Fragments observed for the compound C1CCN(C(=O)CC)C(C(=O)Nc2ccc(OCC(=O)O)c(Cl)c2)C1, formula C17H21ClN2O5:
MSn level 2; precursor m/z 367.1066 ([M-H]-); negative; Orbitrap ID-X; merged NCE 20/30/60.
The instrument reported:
132.0085:6[C7H2NO2-] 140.9981:13 142.0058:4[C6H5ClNO-] 167.9850:100[C7H3ClNO2-] 231.1133:4[C13H15N2O2-] 252.0665:3 253.0743:5[C12H14ClN2O2-] 308.0929:54[C15H17ClN2O3-] 309.1007:85[C15H18ClN2O3-] 311.0799:6[C14H16ClN2O4-] 323.1166:11[C16H20ClN2O3-] 367.1064:18[C17H20ClN2O5-]
